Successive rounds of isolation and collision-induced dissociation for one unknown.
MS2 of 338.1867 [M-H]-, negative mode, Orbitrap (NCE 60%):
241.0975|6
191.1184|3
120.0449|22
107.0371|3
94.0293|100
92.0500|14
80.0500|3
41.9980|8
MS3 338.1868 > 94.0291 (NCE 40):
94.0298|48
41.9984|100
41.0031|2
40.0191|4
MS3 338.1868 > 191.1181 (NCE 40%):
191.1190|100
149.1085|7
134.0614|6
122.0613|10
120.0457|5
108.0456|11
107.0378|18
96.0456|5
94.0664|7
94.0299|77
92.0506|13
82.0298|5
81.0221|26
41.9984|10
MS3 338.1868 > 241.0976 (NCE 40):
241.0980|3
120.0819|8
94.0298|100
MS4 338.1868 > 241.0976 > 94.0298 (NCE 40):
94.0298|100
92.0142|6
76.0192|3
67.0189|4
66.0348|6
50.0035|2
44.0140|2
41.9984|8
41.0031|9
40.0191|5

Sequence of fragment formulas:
C20H24N3O2- -(C15H20N2O)-> C5H4NO-
C20H24N3O2- -(C9H9NO)-> C11H15N2O-
C20H24N3O2- -(C6H11N)-> C14H13N2O2- -(C9H9NO)-> C5H4NO-
Formula: C20H25N3O2
Name: N-(4-ETHYLPHENYL)-6-OXO-1-[2-(PYRROLIDIN-1-YL)ETHYL]-1,6-DIHYDROPYRIDINE-3-CARBOXAMIDE
Smiles: CCc1ccc(NC(=O)c2ccc(=O)n(CCN3CCCC3)c2)cc1
